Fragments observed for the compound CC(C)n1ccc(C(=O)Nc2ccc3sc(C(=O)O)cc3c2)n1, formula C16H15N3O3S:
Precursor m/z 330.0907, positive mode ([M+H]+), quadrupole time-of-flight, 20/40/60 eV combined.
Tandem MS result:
strong (>30%): 95.025 137.071
medium (5-30%): 148.022 176.017
weak (<5%): 104.050 330.091
Ion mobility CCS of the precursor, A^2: 183.4
